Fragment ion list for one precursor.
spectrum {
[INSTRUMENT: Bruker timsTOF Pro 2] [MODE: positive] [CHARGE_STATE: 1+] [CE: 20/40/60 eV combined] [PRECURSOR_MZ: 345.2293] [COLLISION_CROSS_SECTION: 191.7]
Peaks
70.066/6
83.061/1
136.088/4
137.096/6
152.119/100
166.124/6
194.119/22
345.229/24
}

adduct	[M+H]+
formula	C19H28N4O2
smiles	Cc1cc(NC(=O)C2CCCN2C(=O)C2CCCC2)nc(C(C)C)n1
